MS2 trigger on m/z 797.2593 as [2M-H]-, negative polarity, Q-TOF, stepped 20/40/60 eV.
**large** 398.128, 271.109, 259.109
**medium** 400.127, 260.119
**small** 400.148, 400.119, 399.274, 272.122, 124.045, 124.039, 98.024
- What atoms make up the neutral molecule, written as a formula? C21H22ClN3O3
- Main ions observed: 398.128 C21H21ClN3O3-; 271.109 C15H15N2O3-
- Molecular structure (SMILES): N1(c2ccc(Cl)cc2)CC(C(=O)NCC(=O)Nc2c(C)cccc2C)CC1=O
- Any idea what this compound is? 2-{[1-(4-chlorophenyl)-5-oxopyrrolidin-3-yl]formamido}-N-(2,6-dimethylphenyl)acetamide
